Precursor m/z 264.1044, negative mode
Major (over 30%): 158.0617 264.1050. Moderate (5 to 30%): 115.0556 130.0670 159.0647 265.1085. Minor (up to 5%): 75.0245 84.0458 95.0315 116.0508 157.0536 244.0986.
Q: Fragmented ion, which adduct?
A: [M-H]-
Q: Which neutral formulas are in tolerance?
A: C14H16FNO3 (+1.0 ppm), C12H18F3NS (+1.8 ppm), C11H17F2NO4 (-3.3 ppm), C12H16ClN5 (+8.5 ppm); 16 CHNOPSFCl formulas within 10 ppm
Q: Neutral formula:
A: C14H16FNO3
Q: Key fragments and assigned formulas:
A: 158.0617 C10H8NO-; 115.0556 C9H7-
Q: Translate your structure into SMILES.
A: c1(F)ccccc1C1(C(=O)NCCCC(=O)O)CC1
Q: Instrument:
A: Bruker timsTOF Pro 2
Q: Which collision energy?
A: stepped 20/40/60 eV
Q: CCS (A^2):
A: 162.3
